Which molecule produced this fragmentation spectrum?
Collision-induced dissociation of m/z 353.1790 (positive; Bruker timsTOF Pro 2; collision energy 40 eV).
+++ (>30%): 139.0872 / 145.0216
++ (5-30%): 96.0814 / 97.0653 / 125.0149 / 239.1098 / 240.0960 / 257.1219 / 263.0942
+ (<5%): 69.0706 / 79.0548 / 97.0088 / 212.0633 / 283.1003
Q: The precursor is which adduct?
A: [M+H]+
Q: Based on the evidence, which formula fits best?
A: C17H22F2N4O2
Q: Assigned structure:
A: C12CCC(CN(C(=O)CC3(C)CC3)C1)N2C(=O)c1cc(C(F)F)[nH]n1
